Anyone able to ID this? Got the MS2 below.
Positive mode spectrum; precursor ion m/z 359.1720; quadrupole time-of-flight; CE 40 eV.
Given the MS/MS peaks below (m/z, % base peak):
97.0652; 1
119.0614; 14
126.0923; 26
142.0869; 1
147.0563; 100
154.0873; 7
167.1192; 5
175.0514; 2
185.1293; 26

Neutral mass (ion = [M+H]+): 359.1720 - 1.0073 = 358.1647 Da.
Searched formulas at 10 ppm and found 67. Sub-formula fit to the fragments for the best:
C11H22N10O2S -0.2 ppm, 100%
C18H22N4O4 +1.7 ppm, 100%
C12H23N8O3P +4.6 ppm, 100%
Fragment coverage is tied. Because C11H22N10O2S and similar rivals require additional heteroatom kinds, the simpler C18H22N4O4 is chosen (+1.7 ppm; RDBE 10).
Taking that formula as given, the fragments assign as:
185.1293 C9H17N2O2+, loss of C9H6N2O2
154.0873 C8H12NO2+, loss of C10H11N3O2
147.0563 C8H7N2O+, loss of C10H16N2O3
126.0923 C7H12NO+, loss of C11H11N3O3
119.0614 C7H7N2+, loss of C11H16N2O4
Substructures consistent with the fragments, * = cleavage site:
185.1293 *N1CC2COCCC2(C(=O)NC)C1
147.0563 *Cn1c(=O)[nH]c2ccccc21
126.0923 *N1CC2COCCC2(*)C1
Answer: C18H22N4O4, CNC(=O)C12CCOCC1CN(C(=O)Cn1c(=O)[nH]c3ccccc31)C2
